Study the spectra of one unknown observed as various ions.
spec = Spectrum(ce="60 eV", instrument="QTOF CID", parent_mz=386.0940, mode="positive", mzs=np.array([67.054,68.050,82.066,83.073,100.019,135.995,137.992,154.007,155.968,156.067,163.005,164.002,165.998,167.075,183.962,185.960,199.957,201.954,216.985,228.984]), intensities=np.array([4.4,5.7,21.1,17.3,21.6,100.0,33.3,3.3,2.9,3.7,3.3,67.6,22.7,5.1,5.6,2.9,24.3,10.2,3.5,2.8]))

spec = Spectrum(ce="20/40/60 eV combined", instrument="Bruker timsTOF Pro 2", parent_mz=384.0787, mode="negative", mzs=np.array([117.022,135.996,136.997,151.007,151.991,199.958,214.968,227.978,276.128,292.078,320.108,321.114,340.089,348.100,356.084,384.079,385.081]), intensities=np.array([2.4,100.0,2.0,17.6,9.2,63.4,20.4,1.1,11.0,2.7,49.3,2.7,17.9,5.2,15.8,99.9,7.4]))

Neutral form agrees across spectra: 385.0867 from 386.0940 as [M+H]+; 385.0860 from 384.0787 as [M-H]-.
Formula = C16H20ClN3O4S
Fragments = from the [M+H]+ precursor, 199.957 C7H3ClNO2S+, 135.995 C7H3ClN+, 100.019 C7H2N+, 83.073 C5H9N+, 82.066 C5H8N+
Smiles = C1CN(S(=O)(=O)c2cc(Cl)ccc2C#N)CCC1N(CC)CC(=O)O
